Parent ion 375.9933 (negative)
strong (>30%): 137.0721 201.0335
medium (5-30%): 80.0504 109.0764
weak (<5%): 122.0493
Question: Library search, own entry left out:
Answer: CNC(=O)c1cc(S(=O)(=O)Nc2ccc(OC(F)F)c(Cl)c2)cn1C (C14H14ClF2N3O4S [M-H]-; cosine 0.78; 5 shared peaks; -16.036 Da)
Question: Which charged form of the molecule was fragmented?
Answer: [M-H]-
Question: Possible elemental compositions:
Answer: C16H8FNO7S (+0.1 ppm), C13H13Cl2N3O4S (+0.5 ppm), C12H13ClF4NO2PS (-6.2 ppm), C11H6ClF2N5O6 (+8.2 ppm), C15H9ClFN5S2 (+9.0 ppm); 163 CHNOPSFCl formulas within 10 ppm
Question: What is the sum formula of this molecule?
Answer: C13H13Cl2N3O4S
Question: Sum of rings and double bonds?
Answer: 8
Question: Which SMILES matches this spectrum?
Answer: Cn1cc(S(=O)(=O)Nc2cc(Cl)c(Cl)cc2O)cc1C(=O)NC
Question: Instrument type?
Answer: Bruker timsTOF Pro 2
Question: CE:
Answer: 40 eV
Question: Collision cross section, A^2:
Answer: 170.1
